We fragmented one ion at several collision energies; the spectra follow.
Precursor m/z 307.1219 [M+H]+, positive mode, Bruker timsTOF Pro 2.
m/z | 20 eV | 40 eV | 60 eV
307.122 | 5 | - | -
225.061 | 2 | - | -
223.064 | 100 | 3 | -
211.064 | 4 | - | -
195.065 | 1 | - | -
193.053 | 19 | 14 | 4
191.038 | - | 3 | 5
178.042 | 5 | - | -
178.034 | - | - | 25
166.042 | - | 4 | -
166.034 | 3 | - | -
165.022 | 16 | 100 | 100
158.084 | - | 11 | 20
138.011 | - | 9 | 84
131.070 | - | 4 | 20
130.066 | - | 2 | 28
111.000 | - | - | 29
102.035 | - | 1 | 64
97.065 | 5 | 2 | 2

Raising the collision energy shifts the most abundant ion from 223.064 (C11H12ClN2O+) to 165.022 (C8H6ClN2+).
Question: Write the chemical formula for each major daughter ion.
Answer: 223.064 C11H12ClN2O+, 193.053 C10H10ClN2+, 165.022 C8H6ClN2+, 158.084 C10H10N2+, 138.011 C7H5ClN+, 130.066 C9H8N+, 111.000 C6H4Cl+, 102.035 C7H4N+
Question: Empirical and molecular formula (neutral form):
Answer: C16H19ClN2O2
Question: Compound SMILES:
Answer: CC1CN(c2c(Cl)cccc2C#N)CC2(CCCOC2)O1
